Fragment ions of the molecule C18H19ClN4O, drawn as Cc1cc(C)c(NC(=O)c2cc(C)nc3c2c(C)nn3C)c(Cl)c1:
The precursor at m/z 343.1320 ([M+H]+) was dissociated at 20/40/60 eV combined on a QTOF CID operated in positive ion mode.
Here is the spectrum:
# +++ [>30%]
343.134
# ++ [5-30%]
118.065	146.072	160.087	161.095
# + [<5%]
133.077	154.043	178.098	188.083	307.156
